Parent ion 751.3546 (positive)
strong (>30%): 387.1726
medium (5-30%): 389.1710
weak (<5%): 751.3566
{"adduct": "[2M+Na]+", "formula": "C19H28N2O3S", "precursor_ion": "C38H56N4NaO6S2+", "instrument": "Bruker timsTOF Pro 2", "collision_energy": "20 eV", "ccs": "265.5"}
